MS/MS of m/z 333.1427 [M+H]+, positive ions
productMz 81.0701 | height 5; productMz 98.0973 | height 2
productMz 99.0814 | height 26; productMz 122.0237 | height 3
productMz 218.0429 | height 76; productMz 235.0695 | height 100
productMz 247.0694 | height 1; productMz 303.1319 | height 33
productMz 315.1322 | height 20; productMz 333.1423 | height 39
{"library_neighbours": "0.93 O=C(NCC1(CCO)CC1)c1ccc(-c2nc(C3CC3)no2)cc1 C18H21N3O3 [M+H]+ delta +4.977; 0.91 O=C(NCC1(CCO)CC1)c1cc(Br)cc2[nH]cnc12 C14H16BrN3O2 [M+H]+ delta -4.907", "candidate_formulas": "C15H19F3N2O3 (+1.9 ppm), C8H22F2N8S2 (-6.8 ppm), C21H17FN2O (+8.8 ppm); 60 CHNOPSFCl formulas within 10 ppm", "formula": "C15H19F3N2O3", "rdbe": "6", "smiles": "CC(Oc1ncccc1C(=O)NCC1(CCO)CC1)C(F)(F)F", "instrument": "Bruker timsTOF Pro 2", "collision_energy": "20 eV", "ccs": "168.5"}
